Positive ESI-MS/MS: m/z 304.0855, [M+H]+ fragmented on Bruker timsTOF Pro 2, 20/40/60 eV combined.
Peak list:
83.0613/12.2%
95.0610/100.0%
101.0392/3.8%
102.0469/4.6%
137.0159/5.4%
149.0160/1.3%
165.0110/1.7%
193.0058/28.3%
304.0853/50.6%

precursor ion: C15H15ClN3O2+
formula: C15H14ClN3O2
rdbe: 10
smiles: Clc1ccc2oc(C(=O)NCc3cnn(C)c3)c(C)c2c1
